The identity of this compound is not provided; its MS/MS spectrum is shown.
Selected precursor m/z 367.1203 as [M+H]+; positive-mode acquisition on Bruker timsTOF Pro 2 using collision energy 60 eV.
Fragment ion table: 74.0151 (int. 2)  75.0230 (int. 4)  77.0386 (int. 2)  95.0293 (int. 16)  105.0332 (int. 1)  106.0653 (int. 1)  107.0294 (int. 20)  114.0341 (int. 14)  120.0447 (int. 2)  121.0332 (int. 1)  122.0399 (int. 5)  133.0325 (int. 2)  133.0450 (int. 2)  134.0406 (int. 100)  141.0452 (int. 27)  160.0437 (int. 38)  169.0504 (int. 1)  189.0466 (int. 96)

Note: [M+H]+ assumed; M = 367.1203 - 1.0073 = 366.1130 Da.
Elemental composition C19H15FN4O3 (+0.6 ppm, RDBE 14), picked from 119 formulas within 10 ppm.
Explaining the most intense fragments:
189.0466 C10H6FN2O+, loss of C9H10N2O2
160.0437 C9H5FN2+, loss of C10H11N2O3
141.0452 C9H5N2+, loss of C10H11FN2O3
114.0341 C8H4N+, loss of C11H12FN3O3
95.0293 C6H4F+, loss of C13H12N4O3
75.0230 C6H3+, loss of C13H13FN4O3
Compound: CN1C(=O)COc2ccc(NC(=O)c3ccn(-c4ccccc4F)n3)cc21; Formula: C19H15FN4O3
